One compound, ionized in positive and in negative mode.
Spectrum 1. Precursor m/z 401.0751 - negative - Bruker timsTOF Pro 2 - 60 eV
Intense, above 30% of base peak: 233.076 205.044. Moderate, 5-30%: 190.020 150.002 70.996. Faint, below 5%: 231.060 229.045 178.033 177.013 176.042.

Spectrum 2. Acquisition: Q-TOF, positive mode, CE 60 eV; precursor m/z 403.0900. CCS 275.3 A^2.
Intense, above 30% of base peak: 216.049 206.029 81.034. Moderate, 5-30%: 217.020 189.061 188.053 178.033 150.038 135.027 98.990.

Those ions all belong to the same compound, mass 402.0824 from 401.0751 as [M-H]-, 402.0827 from 403.0900 as [M+H]+.
Question: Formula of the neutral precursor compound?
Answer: C18H18N4O3S2
Question: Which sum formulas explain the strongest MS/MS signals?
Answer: from the [M+H]+ precursor, 216.049 C12H10NOS+; 206.029 C10H8NO2S+; 178.033 C9H8NOS+; 150.038 C8H8NS+; 81.034 C5H5O+
Question: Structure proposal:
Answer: C(NC(=O)c1c(NC(=O)c2snnc2C)sc2c1CCCC2)c1ccco1
